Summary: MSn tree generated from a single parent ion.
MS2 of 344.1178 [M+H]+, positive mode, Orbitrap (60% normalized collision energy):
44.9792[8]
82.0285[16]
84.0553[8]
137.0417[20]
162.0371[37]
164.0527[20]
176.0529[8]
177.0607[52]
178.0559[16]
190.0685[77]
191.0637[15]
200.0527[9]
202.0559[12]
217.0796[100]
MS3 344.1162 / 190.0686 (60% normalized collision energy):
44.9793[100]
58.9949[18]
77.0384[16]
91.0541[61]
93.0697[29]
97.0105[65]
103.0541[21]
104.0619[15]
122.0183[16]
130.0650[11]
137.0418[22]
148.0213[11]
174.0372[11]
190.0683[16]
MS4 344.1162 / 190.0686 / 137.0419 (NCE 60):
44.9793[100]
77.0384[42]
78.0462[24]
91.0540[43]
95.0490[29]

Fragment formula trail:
C16H18N5O2S+, minus C5H6N4O2 gives C11H12NS+, minus C3H3N gives C8H9S+
FORMULA	C16H17N5O2S
SMILES	Cc1ccc(C)c2sc(N3CC(OC(=O)c4cn(C)nn4)C3)nc12
